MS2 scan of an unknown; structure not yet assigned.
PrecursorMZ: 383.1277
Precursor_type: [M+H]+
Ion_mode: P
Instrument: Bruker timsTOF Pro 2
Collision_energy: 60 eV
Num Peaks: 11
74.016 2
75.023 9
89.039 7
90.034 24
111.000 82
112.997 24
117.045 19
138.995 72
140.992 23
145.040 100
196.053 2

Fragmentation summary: 145.040 C8H5N2O+, 138.995 C7H4ClO+, 117.045 C7H5N2+, 111.000 C6H4Cl+, 90.034 C6H4N+, 89.039 C7H5+, 75.023 C6H3+. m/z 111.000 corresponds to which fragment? C6H4Cl+. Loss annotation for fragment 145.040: C12H15ClN2O. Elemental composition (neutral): C20H19ClN4O2. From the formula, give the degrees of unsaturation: 13. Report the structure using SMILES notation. O=C(c1cccc(Cl)c1)N1CCCN(C(=O)c2n[nH]c3ccccc23)CC1.
